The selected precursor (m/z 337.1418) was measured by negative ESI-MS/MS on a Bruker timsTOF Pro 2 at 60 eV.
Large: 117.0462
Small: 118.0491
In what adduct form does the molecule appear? [M-H]-. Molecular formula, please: C17H18N6O2. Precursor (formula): C17H17N6O2-. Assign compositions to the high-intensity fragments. 117.0462 C7H5N2-. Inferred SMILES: O=C(NC1CCC(=O)NC1c1ccnn1C)c1cnn2ccccc12.
